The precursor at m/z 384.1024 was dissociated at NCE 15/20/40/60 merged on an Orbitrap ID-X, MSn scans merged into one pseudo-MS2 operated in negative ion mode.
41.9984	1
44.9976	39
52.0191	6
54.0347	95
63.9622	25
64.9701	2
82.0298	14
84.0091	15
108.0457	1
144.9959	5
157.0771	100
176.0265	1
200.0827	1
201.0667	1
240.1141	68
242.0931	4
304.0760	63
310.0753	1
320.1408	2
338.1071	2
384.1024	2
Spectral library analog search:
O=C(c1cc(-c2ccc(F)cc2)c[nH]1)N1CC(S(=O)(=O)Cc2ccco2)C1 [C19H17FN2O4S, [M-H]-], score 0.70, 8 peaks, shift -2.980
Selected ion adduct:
[M-H]-
Neutral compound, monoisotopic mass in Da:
385.1096
Write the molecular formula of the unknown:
C19H19N3O4S
Exercise: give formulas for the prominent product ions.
304.0760 C14H14N3O3S-; 240.1141 C14H14N3O-; 157.0771 C10H9N2-; 144.9959 C5H5O3S-; 82.0298 C4H4NO-; 63.9622 O2S-; 54.0347 C3H4N-; 52.0191 C3H2N-
What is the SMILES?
Cn1nc(-c2ccccc2)cc1C(=O)N1CC(S(=O)(=O)Cc2ccco2)C1
